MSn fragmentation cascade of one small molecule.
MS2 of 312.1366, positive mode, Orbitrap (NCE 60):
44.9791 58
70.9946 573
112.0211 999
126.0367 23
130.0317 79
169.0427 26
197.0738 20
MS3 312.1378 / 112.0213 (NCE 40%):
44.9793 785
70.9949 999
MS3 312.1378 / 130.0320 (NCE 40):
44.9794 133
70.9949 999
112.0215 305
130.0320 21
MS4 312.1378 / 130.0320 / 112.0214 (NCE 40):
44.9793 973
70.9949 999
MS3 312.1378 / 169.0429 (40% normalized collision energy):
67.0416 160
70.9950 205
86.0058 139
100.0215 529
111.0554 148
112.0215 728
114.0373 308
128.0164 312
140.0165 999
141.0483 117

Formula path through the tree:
C14H22N3O3S+, minus C9H16N2O3 gives C5H6NS+
C14H22N3O3S+, minus C7H13NO2 gives C7H9N2OS+
{"adduct": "[M+H]+", "formula": "C14H21N3O3S", "smiles": "Cc1nc(CN2CCOC(C(=O)N3CCOCC3)C2)cs1"}
